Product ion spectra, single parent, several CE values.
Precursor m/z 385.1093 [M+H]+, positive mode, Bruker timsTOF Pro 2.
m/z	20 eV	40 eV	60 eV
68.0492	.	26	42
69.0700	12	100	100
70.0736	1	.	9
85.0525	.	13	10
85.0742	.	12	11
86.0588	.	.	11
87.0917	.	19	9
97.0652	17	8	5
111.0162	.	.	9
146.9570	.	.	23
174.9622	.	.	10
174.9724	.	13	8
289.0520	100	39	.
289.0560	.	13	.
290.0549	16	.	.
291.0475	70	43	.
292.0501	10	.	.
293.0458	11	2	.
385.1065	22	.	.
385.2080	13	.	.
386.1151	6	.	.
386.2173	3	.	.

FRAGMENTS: 174.9724 C7H5Cl2O+; 97.0652 C6H9O+; 87.0917 C4H11N2+; 86.0588 C4H8NO+; 85.0525 C4H7NO+; 69.0700 C5H9+; 68.0492 C4H6N+
FORMULA: C18H22Cl2N2O3
SMILES: O=C(COc1ccc(Cl)c(Cl)c1)N1CCN(C(=O)C2CCCC2)CC1
